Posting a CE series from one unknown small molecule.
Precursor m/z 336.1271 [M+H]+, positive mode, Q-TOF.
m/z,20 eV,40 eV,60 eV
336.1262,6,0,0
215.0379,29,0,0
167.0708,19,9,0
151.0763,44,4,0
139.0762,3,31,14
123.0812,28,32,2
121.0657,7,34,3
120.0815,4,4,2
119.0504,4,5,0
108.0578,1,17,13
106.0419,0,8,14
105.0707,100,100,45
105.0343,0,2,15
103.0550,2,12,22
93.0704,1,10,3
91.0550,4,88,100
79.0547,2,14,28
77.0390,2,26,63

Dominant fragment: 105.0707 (C8H9+) at low energy, 91.0550 (C7H7+) at high energy.
fragments	215.0379 C9H11O4S+; 151.0763 C9H11O2+; 139.0762 C8H11O2+; 123.0812 C8H11O+; 121.0657 C8H9O+; 108.0578 C7H8O+; 106.0419 C7H6O+; 105.0707 C8H9+
formula	C17H21NO4S
smiles	COc1cc(S(=O)(=O)NCCc2ccccc2)c(OC)cc1C
